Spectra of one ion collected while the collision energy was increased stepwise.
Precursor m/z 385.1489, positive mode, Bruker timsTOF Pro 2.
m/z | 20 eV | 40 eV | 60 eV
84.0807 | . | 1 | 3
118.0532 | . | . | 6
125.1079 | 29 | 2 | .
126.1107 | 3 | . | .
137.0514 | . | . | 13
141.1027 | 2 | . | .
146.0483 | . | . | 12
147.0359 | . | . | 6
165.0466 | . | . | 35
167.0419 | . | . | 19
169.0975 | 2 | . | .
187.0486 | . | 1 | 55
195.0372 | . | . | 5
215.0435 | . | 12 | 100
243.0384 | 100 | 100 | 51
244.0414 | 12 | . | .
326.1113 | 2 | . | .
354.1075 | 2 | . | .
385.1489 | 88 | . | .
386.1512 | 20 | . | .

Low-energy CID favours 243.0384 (C10H6F3N2O2+), whereas high-energy CID favours 215.0435 (C9H6F3N2O+).
Adduct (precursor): [M+H]+. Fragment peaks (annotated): 243.0384 C10H6F3N2O2+; 215.0435 C9H6F3N2O+; 187.0486 C8H6F3N2+; 167.0419 C8H5F2N2+; 125.1079 C7H13N2+. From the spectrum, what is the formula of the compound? C17H19F3N4O3. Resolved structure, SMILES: CNC(=O)C1(C)CCN(C(=O)c2ccc3c(c2)[nH]c(=O)n3CC(F)(F)F)C1.
